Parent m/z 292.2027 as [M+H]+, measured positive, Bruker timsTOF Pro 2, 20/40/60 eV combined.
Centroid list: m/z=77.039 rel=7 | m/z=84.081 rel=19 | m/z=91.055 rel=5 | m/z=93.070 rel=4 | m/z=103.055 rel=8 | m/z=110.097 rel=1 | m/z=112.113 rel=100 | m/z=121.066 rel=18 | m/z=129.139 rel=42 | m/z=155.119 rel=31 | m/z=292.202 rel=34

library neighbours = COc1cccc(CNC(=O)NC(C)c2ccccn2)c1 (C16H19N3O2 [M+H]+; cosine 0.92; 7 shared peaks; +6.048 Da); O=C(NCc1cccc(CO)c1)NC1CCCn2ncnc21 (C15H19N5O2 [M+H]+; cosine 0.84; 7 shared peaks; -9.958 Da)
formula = C16H25N3O2
fragments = 155.119 C8H15N2O+; 129.139 C7H17N2+; 121.066 C8H9O+; 112.113 C7H14N+; 84.081 C5H10N+
diagnostic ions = 91.055 = benzyl/tropylium, 84.081 = tetrahydropyridinium (piperidine type), 77.039 = phenyl
smiles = CCN1CCCC(NC(=O)NC(C)c2cccc(O)c2)C1
